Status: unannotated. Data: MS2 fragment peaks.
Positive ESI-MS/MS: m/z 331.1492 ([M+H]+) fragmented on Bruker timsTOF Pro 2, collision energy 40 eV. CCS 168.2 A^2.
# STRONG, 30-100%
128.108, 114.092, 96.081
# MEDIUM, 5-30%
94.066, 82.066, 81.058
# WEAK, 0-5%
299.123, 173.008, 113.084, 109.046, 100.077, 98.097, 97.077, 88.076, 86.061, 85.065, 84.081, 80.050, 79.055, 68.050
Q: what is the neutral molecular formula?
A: C15H23FN2O3S
Q: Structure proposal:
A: COC1CC(CN(C)S(=O)(=O)c2cccc(C)c2F)N(C)C1
Q: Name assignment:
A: 2-fluoro-N-{[(2S,4S)-4-methoxy-1-methylpyrrolidin-2-yl]methyl}-N,3-dimethylbenzene-1-sulfonamide
